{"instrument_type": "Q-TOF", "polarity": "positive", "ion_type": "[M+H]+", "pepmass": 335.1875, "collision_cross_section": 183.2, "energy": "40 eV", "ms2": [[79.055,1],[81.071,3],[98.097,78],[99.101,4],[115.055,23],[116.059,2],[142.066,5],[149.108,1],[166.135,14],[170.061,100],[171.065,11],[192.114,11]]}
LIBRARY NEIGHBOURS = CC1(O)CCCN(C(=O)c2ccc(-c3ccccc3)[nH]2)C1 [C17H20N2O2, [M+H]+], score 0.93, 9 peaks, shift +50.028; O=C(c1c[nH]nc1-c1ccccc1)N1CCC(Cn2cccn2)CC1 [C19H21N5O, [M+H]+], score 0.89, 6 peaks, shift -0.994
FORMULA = C20H22N4O
FRAGMENTS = 170.061 C11H8NO+, 166.135 C9H16N3+, 98.097 C6H12N+
SMILES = O=C(c1ccc(-c2ccccc2)[nH]1)N1CCC(Cn2cccn2)CC1
